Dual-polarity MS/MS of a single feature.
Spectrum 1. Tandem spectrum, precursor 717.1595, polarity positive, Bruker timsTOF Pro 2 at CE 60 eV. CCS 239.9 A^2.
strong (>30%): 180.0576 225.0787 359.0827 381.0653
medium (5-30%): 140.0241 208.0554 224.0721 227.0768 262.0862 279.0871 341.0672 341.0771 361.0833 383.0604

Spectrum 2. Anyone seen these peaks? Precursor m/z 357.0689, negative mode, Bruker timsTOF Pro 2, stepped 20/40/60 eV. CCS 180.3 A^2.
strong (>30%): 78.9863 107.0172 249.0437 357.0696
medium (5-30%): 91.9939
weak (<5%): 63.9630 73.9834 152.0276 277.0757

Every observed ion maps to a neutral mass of 358.0761 from 717.1595 as [2M+H]+; 358.0762 from 357.0689 as [M-H]-.
{"formula": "C15H19ClN2O4S", "fragments": "from the [2M+H]+ precursor, 359.0827 C15H20ClN2O4S+, 225.0787 C11H14ClN2O+, 180.0576 C10H11ClN+", "name": "N-[1-(2-chlorophenyl)-2-oxopiperidin-3-yl]-2-methanesulfonylpropanamide", "smiles": "CC(C(=O)NC1CCCN(c2ccccc2Cl)C1=O)S(C)(=O)=O"}
